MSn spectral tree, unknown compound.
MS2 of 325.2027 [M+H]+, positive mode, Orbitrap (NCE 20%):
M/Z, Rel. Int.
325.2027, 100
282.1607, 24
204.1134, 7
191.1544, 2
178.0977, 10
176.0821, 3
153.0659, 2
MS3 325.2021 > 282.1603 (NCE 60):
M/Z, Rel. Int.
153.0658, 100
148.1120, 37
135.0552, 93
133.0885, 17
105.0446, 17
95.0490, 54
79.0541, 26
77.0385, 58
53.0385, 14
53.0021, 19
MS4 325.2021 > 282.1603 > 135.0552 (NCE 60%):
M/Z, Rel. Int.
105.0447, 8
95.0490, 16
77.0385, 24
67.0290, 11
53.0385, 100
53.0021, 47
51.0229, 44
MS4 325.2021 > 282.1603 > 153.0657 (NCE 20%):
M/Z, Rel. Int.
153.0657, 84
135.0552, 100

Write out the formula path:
C19H25N4O+ -(C2H5N)-> C17H20N3O+ -(C10H13N)-> C7H7N2O+
Candidate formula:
C19H24N4O
Any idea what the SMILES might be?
Cc1cccc(N2CCN(C(=O)c3cc(C4CC4)[nH]n3)CC2)c1C
Name:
1-(3-CYCLOPROPYL-1H-PYRAZOLE-5-CARBONYL)-4-(2,3-DIMETHYLPHENYL)PIPERAZINE
